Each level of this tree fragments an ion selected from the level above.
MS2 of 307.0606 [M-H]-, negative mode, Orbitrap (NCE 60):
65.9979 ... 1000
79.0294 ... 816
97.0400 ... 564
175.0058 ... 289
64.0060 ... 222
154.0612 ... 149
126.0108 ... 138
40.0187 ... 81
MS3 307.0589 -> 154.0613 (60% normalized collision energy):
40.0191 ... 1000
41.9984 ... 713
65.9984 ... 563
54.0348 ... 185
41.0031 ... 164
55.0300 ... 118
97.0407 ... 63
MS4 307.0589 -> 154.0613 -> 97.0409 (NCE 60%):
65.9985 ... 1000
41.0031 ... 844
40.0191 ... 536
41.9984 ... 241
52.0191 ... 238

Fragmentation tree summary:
C13H12ClN4O3- -(C7H4ClNO)-> C6H8N3O2- -(C2H3NO)-> C4H5N2O-
FORMULA: C13H13ClN4O3
SMILES: Cn1c(NC(=O)Nc2cccc(Cl)c2)cc(=O)n(C)c1=O
